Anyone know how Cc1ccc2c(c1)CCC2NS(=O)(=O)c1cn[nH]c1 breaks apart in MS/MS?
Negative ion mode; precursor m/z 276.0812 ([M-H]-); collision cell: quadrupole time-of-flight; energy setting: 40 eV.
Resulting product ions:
low | 276.081	146.002	144.996
mid | 66.022	81.032
high | 129.984	67.029	82.016
CCS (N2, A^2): 165.4
